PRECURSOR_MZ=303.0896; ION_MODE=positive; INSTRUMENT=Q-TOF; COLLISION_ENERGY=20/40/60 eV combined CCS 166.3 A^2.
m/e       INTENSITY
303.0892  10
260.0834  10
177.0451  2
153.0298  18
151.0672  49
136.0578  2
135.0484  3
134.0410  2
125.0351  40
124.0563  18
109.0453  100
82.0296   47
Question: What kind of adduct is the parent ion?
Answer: [M+H]+
Question: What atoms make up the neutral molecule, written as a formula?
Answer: C14H11FN4O3
Question: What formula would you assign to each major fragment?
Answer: 151.0672 C8H8FN2+, 109.0453 C7H6F+
Question: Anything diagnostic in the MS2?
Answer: 109.0453 = fluorobenzyl
Question: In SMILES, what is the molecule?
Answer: O=c1ccn(Cc2nc(Cc3cccc(F)c3)no2)c(=O)[nH]1
